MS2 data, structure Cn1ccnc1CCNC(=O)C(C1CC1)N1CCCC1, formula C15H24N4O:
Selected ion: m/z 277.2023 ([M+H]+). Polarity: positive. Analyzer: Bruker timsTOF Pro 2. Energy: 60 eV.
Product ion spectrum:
(70.0653 16) [C4H8N+],
(80.0495 13) [C5H6N+],
(81.0574 11) [C5H7N+],
(82.0652 18) [C5H8N+],
(96.0686 8) [C5H8N2+],
(109.0764 15) [C6H9N2+],
(109.0889 7) [C7H11N+],
(124.1126 100) [C8H14N+]
